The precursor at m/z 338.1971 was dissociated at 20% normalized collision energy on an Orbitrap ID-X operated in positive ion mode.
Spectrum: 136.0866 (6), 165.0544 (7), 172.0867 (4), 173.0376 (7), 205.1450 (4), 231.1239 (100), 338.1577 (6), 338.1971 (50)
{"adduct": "[M+H]+", "formula": "C19H23N5O", "fragments": "231.1239 C12H15N4O+; 205.1450 C11H17N4+; 136.0866 C7H10N3+", "smiles": "Cc1ccnc(N2CC3CN(C(=O)Nc4ccccc4C)CC3C2)n1"}
